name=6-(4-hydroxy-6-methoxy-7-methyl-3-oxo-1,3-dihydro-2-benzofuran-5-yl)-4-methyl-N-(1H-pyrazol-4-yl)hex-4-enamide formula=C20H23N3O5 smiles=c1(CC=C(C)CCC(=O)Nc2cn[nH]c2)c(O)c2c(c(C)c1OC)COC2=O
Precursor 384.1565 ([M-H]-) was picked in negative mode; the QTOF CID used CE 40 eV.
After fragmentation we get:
moz=191.0351 height=59
moz=192.0424 height=19
moz=201.0920 height=15
moz=203.0349 height=22
moz=205.0508 height=8
moz=217.0873 height=9
moz=245.0820 height=100
moz=384.1557 height=21
